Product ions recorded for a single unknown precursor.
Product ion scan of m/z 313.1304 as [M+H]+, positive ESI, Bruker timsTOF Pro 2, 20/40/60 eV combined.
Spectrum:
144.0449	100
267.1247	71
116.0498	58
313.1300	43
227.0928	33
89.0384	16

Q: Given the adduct [M+H]+, what is the neutral mass? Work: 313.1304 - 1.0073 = 312.1231 Da.
Exam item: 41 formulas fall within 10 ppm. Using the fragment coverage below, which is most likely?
C16H16N4O3 +2.8 ppm, 100%
C14H13FN8 -5.1 ppm, 100%
C16H16F4N2 -5.9 ppm, 100%
Both C16H16N4O3 and C14H13FN8 annotate the same product ions, yet the formula is C16H16N4O3 (+2.8 ppm, RDBE 11).
Can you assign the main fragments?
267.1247 C15H15N4O+, loss of formic acid (or H2O + CO) (CH2O2)
227.0928 C12H11N4O+, loss of C4H6O2
144.0449 C9H6NO+, loss of C7H11N3O2
116.0498 C8H6N+, loss of C8H11N3O3
89.0384 C7H5+, loss of C9H12N4O3
Annotation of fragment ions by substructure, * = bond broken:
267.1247 *C(C)(C)n1cc(NC(=O)c2cccc(CC#N)c2)cn1
227.0928 *n1cc(NC(=O)c2cccc(CC#N)c2)cn1
144.0449 *C(=O)c1cccc(CC#N)c1
116.0498 *c1cccc(CC#N)c1
We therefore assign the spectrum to CC(C)(C(=O)O)n1cc(NC(=O)c2cccc(CC#N)c2)cn1, a compound of formula C16H16N4O3.
